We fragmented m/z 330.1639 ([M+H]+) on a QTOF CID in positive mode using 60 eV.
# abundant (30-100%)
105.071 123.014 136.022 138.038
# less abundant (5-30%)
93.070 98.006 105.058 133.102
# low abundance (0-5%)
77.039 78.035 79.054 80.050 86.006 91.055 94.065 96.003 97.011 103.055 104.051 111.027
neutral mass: 329.1562
formula: C18H23N3OS
rdbe: 9
smiles: Cc1cccc(C(C)(C)NC(=O)NC(c2nccs2)C2CC2)c1
